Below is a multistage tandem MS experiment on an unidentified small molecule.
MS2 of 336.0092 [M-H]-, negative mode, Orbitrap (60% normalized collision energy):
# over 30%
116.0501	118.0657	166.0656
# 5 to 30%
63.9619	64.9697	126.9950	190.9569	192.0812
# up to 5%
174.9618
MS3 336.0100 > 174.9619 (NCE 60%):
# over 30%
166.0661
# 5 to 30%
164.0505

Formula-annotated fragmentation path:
C15H11ClNO4S- -(C9H7NO2)-> C6H4ClO2S-
Formula	C15H12ClNO4S
Smiles	O=C(O)c1cccc2c1N(S(=O)(=O)c1ccccc1Cl)CC2
